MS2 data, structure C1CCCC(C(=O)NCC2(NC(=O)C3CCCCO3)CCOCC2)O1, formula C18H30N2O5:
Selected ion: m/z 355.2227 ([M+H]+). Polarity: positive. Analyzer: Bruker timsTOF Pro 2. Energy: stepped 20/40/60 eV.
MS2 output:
large (> 30 %): 97.0652 [C6H9O+] 226.1443 [C12H20NO3+] 355.2233 [C18H31N2O5+]
medium (5–30 %): 85.0651 [C5H9O+] 114.0917 [C6H12NO+] 130.0868 [C6H12NO2+] 196.1336 [C11H18NO2+] 225.1605 [C12H21N2O2+] 243.1710 [C12H23N2O3+] 337.2132 [C18H29N2O4+]
Ion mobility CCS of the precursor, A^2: 189.2
